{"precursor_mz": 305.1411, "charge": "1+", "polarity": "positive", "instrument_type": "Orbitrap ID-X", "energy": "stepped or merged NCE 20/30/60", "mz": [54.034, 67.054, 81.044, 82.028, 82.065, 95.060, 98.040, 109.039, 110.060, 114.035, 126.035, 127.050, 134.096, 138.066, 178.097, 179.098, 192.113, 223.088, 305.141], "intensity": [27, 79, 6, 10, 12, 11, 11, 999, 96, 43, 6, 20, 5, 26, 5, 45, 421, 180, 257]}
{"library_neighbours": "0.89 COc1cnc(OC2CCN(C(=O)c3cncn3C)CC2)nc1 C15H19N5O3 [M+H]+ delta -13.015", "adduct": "[M+H]+", "formula": "C15H17FN4O2", "precursor_ion": "C15H18FN4O2+", "fragments": "223.088 C11H12FN2O2+; 192.113 C10H14N3O+; 110.060 C6H8NO+; 109.039 C5H5N2O+; 67.054 C5H7+", "smiles": "Cn1nccc1C(=O)N1CCC(COc2ccc(F)cn2)C1", "name": "5-fluoro-2-{[1-(1-methyl-1H-pyrazole-5-carbonyl)pyrrolidin-3-yl]methoxy}pyridine"}
